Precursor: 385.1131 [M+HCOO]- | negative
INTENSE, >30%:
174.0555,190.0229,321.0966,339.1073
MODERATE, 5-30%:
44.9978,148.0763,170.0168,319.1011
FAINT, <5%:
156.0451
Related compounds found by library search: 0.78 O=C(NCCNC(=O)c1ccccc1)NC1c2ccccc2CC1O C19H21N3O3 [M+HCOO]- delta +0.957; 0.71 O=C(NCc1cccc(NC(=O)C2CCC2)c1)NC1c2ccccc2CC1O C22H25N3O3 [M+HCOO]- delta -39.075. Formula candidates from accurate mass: C11H21ClN4O6 (-0.2 ppm), C15H15F3N4O2 (+0.5 ppm), C17H21FO4S (+1.3 ppm), C12H19ClF6N2 (+2.4 ppm), C10H16ClF3N8 (+3.1 ppm); 37 CHNOPSFCl formulas within 5 ppm. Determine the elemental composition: C15H15F3N4O2. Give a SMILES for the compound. O=C(Nc1cnn(CC(F)(F)F)c1)NC1c2ccccc2CC1O. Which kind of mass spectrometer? Orbitrap ID-X. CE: 20% (normalized).
